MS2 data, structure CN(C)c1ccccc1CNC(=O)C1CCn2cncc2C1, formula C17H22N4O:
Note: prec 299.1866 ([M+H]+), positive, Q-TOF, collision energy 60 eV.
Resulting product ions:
118.066   100 "C8H8N+"
91.055   65 "C7H7+"
134.097   61 "C9H12N+"
121.077   32 "C7H9N2+"
77.039   12 "C6H5+"
94.066   10 "C6H8N+"
104.050   7 "C7H6N+"
81.045   7 "C4H5N2+"
166.099   6 "C8H12N3O+"
106.065   5 "C7H8N+"
107.073   5 "C7H9N+"
105.071   4 "C8H9+"
65.039   4 "C5H5+"
149.072   4 "C8H9N2O+"
93.071   3 "C7H9+"
117.058   3 "C8H7N+"
Collision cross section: 175.1
